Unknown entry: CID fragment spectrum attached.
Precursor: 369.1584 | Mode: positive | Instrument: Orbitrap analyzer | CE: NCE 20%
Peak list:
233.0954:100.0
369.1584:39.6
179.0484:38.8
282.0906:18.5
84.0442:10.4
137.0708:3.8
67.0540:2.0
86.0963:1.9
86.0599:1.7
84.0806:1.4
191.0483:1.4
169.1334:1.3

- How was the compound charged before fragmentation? [M+H]+
- Anyone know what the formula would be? C16H24N4O4S
- Best-matching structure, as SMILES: N1(S(=O)(=O)N2CCC(COc3ccc(C4CC4)nn3)C2)CCOCC1
- Known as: 4-[(3-{[(6-cyclopropylpyridazin-3-yl)oxy]methyl}pyrrolidin-1-yl)sulfonyl]morpholine
